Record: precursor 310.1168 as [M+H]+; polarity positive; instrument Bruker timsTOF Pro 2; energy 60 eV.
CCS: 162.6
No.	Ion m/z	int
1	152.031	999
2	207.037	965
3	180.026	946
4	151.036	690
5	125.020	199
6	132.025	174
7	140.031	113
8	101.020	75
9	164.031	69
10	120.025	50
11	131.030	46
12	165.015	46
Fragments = 207.037 C10H5F2N2O+
Formula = C15H14F3N3O
Groups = amide; benzene ring; pyrrolidine; pyrazole; aryl fluoride
Smiles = O=C(c1c[nH]nc1-c1c(F)cccc1F)N1CCCC1CF
